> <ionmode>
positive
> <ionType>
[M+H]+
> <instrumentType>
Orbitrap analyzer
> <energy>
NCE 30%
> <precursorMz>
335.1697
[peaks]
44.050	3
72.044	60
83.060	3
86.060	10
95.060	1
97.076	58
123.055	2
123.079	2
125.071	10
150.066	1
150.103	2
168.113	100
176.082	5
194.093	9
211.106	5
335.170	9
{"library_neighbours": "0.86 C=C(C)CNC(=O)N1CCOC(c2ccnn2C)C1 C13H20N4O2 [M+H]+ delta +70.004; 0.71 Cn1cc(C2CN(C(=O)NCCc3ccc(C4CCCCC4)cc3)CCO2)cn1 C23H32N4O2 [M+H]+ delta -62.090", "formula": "C14H21F3N4O2", "rdbe": "5", "smiles": "CC(C)C(NC(=O)N1CCOC(c2ccnn2C)C1)C(F)(F)F"}
